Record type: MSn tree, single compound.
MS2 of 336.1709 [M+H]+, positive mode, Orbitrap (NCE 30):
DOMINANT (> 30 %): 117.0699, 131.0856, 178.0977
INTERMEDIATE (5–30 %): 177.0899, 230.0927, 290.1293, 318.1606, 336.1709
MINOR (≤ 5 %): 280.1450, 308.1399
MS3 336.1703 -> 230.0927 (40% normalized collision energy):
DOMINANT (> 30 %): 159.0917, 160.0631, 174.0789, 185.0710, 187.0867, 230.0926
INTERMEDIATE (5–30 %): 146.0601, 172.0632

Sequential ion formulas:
C20H22N3O2+ -(C8H10)-> C12H12N3O2+
1. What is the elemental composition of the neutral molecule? C20H21N3O2
2. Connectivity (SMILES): O=C1NCCN1c1cccc(NC(=O)C2(c3ccccc3)CCC2)c1
